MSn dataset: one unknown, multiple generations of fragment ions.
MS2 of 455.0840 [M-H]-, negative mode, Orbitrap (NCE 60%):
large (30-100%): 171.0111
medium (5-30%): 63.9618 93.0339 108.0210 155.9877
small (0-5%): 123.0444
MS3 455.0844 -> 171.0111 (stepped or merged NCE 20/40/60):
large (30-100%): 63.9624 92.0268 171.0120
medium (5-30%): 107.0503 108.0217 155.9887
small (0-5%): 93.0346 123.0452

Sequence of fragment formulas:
C23H20ClN2O4S- -(C16H13ClN2O)-> C7H7O3S-
FORMULA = C23H21ClN2O4S
NAME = 2-chloro-N-[1-(4-methoxybenzenesulfonyl)-1,2,3,4-tetrahydroquinolin-6-yl]benzamide
SMILES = COc1ccc(S(=O)(=O)N2CCCc3cc(NC(=O)c4ccccc4Cl)ccc32)cc1
